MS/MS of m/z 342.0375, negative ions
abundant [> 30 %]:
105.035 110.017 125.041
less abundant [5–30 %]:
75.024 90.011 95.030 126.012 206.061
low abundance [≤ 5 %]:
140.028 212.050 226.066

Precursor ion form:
[M-H]-
State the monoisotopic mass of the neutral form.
343.0445
Formulas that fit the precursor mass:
C15H15ClFNO3S (+0.7 ppm), C13H14FN3O3S2 (-3.7 ppm), C9H11ClN9O2P (-4.1 ppm); 113 CHNOPSFCl formulas within 10 ppm
Anyone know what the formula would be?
C15H15ClFNO3S
Please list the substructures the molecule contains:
methoxy; aniline nitrogen; sulfonamide; benzene ring; aryl fluoride; aryl chloride
Propose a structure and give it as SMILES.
COc1ccc(S(=O)(=O)Nc2c(C)cc(Cl)cc2C)c(F)c1
Proper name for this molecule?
N-(4-chloro-2,6-dimethylphenyl)-2-fluoro-4-methoxybenzene-1-sulfonamide
MS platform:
Bruker timsTOF Pro 2
Energy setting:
60 eV
Collision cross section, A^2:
173.5
